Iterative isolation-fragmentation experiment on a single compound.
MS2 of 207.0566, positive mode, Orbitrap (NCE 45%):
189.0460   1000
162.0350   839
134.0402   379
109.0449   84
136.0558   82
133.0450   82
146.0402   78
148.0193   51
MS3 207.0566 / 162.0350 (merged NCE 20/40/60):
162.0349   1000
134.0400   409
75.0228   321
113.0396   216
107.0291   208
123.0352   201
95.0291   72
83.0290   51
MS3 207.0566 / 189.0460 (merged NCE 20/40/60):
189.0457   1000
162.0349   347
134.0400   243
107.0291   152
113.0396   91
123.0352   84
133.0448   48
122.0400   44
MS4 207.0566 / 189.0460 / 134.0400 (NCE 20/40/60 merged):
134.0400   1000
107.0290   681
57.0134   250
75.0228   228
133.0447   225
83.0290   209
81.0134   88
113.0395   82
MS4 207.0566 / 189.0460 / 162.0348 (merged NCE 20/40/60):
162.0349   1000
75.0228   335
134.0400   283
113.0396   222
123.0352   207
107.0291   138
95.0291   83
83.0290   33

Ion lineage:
C10H8FN2O2+, minus CH3NO gives C9H5FNO+
C10H8FN2O2+, minus H2O gives C10H6FN2O+, minus C2HNO gives C8H5FN+
C10H8FN2O2+, minus H2O gives C10H6FN2O+, minus CHN gives C9H5FNO+
{"adduct": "[M+H]+", "formula": "C10H7FN2O2", "smiles": "C(=O)(O)c1cn[nH]c1-c1ccc(F)cc1"}
